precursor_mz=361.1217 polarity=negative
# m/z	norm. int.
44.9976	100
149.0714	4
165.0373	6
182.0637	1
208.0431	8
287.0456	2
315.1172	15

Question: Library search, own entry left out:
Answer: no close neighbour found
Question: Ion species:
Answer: [M+HCOO]-
Question: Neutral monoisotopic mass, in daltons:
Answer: 316.1245
Question: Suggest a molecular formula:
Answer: C17H20N2O2S
Question: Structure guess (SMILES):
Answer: CSc1ccc(C(O)CNC(=O)NCc2ccccc2)cc1
Question: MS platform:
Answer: Orbitrap ID-X
Question: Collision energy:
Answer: 20% (normalized)
